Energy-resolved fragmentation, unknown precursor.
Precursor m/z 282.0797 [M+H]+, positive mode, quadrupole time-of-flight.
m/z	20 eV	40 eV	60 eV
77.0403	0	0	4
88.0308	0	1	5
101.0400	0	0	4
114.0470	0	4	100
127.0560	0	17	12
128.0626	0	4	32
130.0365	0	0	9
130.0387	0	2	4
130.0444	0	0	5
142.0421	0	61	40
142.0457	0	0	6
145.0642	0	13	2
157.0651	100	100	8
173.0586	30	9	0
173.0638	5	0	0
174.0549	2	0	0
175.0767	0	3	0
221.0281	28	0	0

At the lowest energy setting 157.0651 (C11H9O+) is the base peak; at the highest, 114.0470 (C9H6+) is.
formula	C13H15NO4S
smiles	COc1ccc2cc(S(=O)(=O)NCCO)ccc2c1
name	N-(2-hydroxyethyl)-6-methoxynaphthalene-2-sulfonamide
